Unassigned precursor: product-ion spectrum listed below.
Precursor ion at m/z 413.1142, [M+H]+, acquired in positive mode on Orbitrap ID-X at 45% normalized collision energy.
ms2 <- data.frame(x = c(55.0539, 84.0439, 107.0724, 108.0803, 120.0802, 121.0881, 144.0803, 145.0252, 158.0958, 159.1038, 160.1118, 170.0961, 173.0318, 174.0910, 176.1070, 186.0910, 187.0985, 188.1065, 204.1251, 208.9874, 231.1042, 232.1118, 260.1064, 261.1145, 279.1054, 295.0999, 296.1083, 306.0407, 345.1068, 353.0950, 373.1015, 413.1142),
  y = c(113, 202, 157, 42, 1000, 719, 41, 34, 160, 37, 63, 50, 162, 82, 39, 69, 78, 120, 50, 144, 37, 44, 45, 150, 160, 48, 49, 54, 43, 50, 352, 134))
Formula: C19H19F3N2O3S
Smiles: c1ccc(S(=O)(=O)NCC2CC(=O)N(c3ccc(C)cc3)C2)cc1C(F)(F)F
